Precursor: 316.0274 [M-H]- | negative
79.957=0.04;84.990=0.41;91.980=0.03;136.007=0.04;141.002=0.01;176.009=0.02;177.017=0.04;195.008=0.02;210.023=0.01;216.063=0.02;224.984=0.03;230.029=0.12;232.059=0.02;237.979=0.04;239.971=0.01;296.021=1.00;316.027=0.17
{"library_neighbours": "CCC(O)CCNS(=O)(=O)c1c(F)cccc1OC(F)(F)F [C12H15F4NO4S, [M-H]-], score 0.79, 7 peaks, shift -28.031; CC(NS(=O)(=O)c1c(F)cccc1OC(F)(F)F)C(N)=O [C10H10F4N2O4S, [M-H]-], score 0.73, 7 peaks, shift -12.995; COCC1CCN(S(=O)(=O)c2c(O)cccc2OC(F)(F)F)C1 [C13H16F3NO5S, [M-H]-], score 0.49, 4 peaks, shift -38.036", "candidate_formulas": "C12H9F2NO7 (-0.1 ppm), C10H11F4NO4S (+0.6 ppm), C10H12ClN5O3S (-0.8 ppm), C7H11Cl2F2N7O (-7.4 ppm); 67 CHNOPSFCl formulas within 10 ppm", "formula": "C10H11F4NO4S", "precursor_ion": "C10H10F4NO4S-", "fragments": "296.021 C10H9F3NO4S-, 237.979 C7H3F3NO3S-, 230.029 C9H9FNO3S-, 136.007 C3H6NO3S-, 91.980 CH2NO2S-, 84.990 CF3O-, 79.957 O3S-", "smiles": "CC(O)CNS(=O)(=O)c1c(F)cccc1OC(F)(F)F", "instrument": "Bruker timsTOF Pro 2", "collision_energy": "20 eV", "ccs": "166.6"}
